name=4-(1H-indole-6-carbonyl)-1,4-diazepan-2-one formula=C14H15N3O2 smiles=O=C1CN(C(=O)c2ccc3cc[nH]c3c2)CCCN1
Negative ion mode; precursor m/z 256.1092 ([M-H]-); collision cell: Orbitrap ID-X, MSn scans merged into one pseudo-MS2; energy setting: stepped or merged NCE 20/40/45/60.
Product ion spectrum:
mz,intensity
256.1093,100
228.1142,12
199.0513,10
198.0435,9
185.0720,12
173.0721,14
116.0506,22
41.9981,17
